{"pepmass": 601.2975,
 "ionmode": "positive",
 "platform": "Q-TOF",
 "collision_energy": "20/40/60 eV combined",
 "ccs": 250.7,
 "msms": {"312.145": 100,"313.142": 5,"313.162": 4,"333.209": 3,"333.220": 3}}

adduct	[2M+Na]+
neutral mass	289.1539
formula	C14H19N5O2
precursor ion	C28H38N10NaO4+
rdbe	8
